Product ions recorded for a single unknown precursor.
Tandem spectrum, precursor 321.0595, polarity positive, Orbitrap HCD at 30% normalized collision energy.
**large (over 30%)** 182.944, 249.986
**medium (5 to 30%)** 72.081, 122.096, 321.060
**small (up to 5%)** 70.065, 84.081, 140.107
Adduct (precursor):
[M+H]+
Neutral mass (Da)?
320.0524
Which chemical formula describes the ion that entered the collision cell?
C15H18BrN2O+
Can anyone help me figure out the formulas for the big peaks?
249.986 C11H9BrNO+, 182.944 C7H4BrO+, 122.096 C8H12N+
Formula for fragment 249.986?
C11H9BrNO+
Neutral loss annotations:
C4H9N (pyrrolidine) to 249.986
Any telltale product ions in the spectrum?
70.065 = pyrrolinium (proline/pyrrolidine immonium)
From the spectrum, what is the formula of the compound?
C15H17BrN2O
Double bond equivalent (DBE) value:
8
What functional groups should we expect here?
amide, tertiary amine, benzene ring, pyrrolidine, aryl bromide, alkyne
What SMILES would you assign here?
O=C(NCC#CCN1CCCC1)c1ccc(Br)cc1
